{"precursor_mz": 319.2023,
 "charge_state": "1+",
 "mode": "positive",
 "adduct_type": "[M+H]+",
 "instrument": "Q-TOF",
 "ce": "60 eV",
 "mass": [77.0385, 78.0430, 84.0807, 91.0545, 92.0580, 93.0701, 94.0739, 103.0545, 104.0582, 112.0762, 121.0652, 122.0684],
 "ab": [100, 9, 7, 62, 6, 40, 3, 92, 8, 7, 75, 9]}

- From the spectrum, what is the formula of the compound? C18H26N2O3
- SMILES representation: CC(C)Oc1ccc(CCNC(=O)C2(C)CCN(C)C2=O)cc1
